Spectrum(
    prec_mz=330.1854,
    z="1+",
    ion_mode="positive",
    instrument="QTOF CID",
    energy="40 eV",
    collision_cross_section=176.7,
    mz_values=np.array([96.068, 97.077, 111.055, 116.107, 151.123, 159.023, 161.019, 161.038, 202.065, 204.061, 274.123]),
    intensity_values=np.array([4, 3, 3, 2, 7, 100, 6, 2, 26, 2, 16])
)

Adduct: [M+H]+
Fragments: 274.123 C11H20N3O3S+, 161.019 C8H5N2S+, 151.123 C9H15N2+, 97.077 C5H9N2+, 96.068 C5H8N2+
Neutral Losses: C4H8 (butene) to 274.123
Formula: C15H27N3O3S
Rdbe: 4
Smiles: Cc1nn(C(C)(C)C)c(C)c1S(=O)(=O)N1CCOCC1(C)C
Name: 4-[(1-tert-butyl-3,5-dimethyl-1H-pyrazol-4-yl)sulfonyl]-3,3-dimethylmorpholine
